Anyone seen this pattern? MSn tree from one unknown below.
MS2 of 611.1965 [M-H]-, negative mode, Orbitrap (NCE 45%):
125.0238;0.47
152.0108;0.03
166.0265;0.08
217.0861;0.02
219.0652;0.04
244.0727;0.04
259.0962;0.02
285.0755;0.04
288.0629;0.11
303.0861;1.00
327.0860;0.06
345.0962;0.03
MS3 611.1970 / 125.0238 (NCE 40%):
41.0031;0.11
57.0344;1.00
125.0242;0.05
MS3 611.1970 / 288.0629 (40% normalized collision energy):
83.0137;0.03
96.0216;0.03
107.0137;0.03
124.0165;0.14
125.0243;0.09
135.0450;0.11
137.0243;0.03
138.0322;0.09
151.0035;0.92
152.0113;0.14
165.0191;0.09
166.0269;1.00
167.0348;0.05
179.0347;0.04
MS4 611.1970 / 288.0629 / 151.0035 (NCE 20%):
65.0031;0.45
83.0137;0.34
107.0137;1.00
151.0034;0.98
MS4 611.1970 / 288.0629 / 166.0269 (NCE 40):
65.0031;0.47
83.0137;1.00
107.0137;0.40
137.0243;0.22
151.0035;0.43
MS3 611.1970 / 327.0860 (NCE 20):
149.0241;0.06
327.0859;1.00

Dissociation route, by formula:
C28H35O15-, minus C22H30O12 gives C6H5O3-
C28H35O15-, minus C13H23O9 gives C15H12O6-, minus C8H9O2 gives C7H3O4-
C28H35O15-, minus C13H23O9 gives C15H12O6-, minus C7H6O2 gives C8H6O4-
C28H35O15-, minus C10H20O9 gives C18H15O6-
formula	C28H36O15
np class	Shikimates and Phenylpropanoids > Flavonoids
smiles	c1c(CCC(=O)c2c(O)cc(OC3OC(CO)C(O)C(O)C3OC3OC(C)C(O)C(O)C3O)cc2O)ccc(OC)c1O
name	neohesperidin dihydrochalcone
reported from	Vicia faba, Citrus reticulata, Citrus deliciosa
